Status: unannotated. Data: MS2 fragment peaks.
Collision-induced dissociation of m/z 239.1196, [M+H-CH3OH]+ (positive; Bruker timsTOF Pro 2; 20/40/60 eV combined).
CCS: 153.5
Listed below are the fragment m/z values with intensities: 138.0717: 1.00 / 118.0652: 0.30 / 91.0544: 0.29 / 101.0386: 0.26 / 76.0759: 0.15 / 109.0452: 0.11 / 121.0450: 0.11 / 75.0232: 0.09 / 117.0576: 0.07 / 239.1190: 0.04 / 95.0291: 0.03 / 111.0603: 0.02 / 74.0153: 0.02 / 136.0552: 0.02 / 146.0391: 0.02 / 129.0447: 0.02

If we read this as [M+H-CH3OH]+, the neutral should be 239.1196 + 31.0189 = 270.1385 Da.
Candidates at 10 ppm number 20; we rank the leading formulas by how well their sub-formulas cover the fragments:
C13H19FN2O3 +2.1 ppm, 99%
C7H20FN6O2P +5.9 ppm, 95%
C16H18N2O2 +6.3 ppm, 48%
C8H22N4O4S +8.7 ppm, 48%
Record: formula C13H19FN2O3; mass accuracy +2.1 ppm; RDBE 5; chosen by fragment support.
Fragment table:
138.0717 C8H9FN+, loss of C4H7NO2
121.0450 C8H6F+, loss of C4H10N2O2
118.0652 C8H8N+, loss of C4H8FNO2
117.0576 C8H7N+, loss of C4H9FNO2
109.0452 C7H6F+, loss of C5H10N2O2; fluorobenzyl
101.0386 C8H5+, loss of C4H11FN2O2
91.0544 C7H7+, loss of C5H9FN2O2; benzyl/tropylium
76.0759 C3H10NO+, loss of C9H6FNO
75.0232 C6H3+, loss of C6H13FN2O2
Substructure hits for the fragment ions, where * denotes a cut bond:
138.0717 *NCC(*)c1ccc(F)cc1
121.0450 *CC(*)c1ccc(F)cc1
109.0452 *C(*)c1ccc(F)cc1
76.0759 *NC(C)CO
Hence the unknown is COC(CNC(=O)NC(C)CO)c1ccc(F)cc1, corresponding to C13H19FN2O3.
